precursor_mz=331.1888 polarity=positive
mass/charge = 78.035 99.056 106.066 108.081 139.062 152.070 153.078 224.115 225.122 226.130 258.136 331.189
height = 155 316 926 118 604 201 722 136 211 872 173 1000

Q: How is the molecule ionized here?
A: [M+H]+
Q: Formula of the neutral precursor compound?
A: C16H22N6O2
Q: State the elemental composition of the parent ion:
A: C16H23N6O2+
Q: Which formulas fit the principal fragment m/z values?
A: 226.130 C9H16N5O2+; 225.122 C9H15N5O2+; 153.078 C6H9N4O+; 139.062 C5H7N4O+; 106.066 C7H8N+
Q: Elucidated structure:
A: CC(c1ccccn1)N1CCn2c(nn(CC(=O)N(C)C)c2=O)C1
Q: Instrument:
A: Bruker timsTOF Pro 2
Q: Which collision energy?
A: stepped 20/40/60 eV
Q: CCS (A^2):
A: 172.4
